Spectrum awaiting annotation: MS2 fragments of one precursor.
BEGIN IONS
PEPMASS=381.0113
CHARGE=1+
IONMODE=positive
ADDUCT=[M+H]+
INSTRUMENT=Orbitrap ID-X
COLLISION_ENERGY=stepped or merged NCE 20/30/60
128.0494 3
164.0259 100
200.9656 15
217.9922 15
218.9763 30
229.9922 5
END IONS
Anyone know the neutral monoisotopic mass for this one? 380.0040. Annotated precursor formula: C15H15BrClN4O+. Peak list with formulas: 229.9922 C7H9BrN3O+, 217.9922 C6H9BrN3O+, 200.9656 C6H6BrN2O+, 164.0259 C9H7ClN+. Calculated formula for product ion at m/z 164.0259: C9H7ClN+. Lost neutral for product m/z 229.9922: C8H6ClN. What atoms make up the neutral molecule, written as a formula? C15H14BrClN4O. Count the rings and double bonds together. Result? 10. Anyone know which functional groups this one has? amide, benzene ring, indole, pyrazole, aryl chloride, aryl bromide. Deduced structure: Cc1c(Br)c(C(=O)NCc2cc3cc(Cl)ccc3[nH]2)nn1C.
